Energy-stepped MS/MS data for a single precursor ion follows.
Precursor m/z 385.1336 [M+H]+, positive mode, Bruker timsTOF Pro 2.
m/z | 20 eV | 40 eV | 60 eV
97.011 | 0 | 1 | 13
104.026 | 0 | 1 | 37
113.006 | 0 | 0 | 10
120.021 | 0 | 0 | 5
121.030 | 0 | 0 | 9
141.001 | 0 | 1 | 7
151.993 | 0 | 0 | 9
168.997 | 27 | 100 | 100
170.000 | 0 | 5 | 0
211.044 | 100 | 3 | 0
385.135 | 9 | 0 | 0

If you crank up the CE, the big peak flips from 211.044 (C10H11O3S+) to 168.997 (C7H5O3S+).
{"fragments": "211.044 C10H11O3S+, 168.997 C7H5O3S+, 113.006 C5H5OS+, 97.011 C5H5S+", "formula": "C19H20N4O3S", "smiles": "c1nc(-c2cccc(NC(=O)c3ccccc3S(=O)(=O)CCC)c2)nn1C"}
